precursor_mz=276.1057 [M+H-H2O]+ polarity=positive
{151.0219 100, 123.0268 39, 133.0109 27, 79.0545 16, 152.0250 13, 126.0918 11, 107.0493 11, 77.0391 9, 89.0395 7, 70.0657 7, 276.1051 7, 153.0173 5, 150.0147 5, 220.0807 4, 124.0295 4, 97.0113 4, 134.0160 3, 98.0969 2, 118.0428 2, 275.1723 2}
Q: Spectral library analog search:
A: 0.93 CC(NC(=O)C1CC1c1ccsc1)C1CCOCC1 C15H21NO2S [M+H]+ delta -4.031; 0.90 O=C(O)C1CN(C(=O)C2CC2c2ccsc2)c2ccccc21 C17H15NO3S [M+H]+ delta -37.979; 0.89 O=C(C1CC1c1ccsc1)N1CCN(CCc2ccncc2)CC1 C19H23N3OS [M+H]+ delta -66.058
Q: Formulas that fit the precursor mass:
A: C15H19NO3S (+1.4 ppm), C11H18F2N3O2P (-5.1 ppm), C12H18ClF2N3O (-5.7 ppm), C8H16FN7O2S (+6.7 ppm), C12H21Cl2N3O (+9.6 ppm); 26 CHNOPSFCl formulas within 10 ppm
Q: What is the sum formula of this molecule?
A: C15H19NO3S
Q: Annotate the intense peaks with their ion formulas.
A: 151.0219 C8H7OS+, 133.0109 C8H5S+, 123.0268 C7H7S+
Q: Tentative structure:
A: CC(CN(C(=O)C1CC1c1ccsc1)C1CC1)C(=O)O
Q: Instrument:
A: Bruker timsTOF Pro 2
Q: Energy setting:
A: stepped 20/40/60 eV
Q: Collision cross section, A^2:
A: 162.8
